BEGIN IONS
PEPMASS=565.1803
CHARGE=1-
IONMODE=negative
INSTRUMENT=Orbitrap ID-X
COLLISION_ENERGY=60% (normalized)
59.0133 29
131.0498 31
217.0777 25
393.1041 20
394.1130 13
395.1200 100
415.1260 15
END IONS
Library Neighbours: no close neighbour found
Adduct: [M+HCOO]-
Formula: C26H27F3N2O6
Fragments: 217.0777 C12H10FN2O-; 131.0498 C9H7O-; 59.0133 C2H3O2-
Name: Tezacaftor
Smiles: CC(C)(CO)c1cc2cc(NC(=O)C3(c4ccc5c(c4)OC(F)(F)O5)CC3)c(F)cc2n1CC(O)CO
